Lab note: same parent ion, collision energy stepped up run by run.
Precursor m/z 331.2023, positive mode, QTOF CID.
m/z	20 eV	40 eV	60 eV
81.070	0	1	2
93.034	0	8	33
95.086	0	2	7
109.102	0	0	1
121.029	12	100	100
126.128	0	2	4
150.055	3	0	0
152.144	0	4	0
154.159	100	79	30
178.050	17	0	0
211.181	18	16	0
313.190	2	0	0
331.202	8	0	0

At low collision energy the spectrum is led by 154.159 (C10H20N+); at high energy, 121.029 (C7H5O2+) takes over.
Which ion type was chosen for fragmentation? [M+H]+
Major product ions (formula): 211.181 C12H23N2O+, 178.050 C9H8NO3+, 154.159 C10H20N+, 121.029 C7H5O2+, 93.034 C6H5O+
What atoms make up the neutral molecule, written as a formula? C19H26N2O3
Any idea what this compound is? N-[2-(4-cyclobutylazepan-1-yl)-2-oxoethyl]-4-hydroxybenzamide
Structure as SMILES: C(NC(=O)c1ccc(O)cc1)C(=O)N1CCCC(C2CCC2)CC1
